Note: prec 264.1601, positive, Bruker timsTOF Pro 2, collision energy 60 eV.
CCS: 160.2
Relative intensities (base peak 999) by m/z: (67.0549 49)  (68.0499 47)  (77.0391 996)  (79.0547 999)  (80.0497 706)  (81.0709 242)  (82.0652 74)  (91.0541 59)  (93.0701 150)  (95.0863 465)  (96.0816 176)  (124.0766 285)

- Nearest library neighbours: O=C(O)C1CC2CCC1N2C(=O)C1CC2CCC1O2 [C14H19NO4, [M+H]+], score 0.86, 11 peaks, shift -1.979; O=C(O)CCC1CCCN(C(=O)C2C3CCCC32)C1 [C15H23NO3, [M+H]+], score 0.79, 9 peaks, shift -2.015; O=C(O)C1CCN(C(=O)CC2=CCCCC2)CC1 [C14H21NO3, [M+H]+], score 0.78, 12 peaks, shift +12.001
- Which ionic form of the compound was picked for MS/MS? [M+H]+
- What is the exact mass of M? 263.1521
- Neutral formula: C15H21NO3
- Structure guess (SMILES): C1C=C(CC(=O)N2C3CCC2C(C(=O)O)C3)CCC1
- Proposed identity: 7-[2-(cyclohex-1-en-1-yl)acetyl]-7-azabicyclo[2.2.1]heptane-2-carboxylic acid
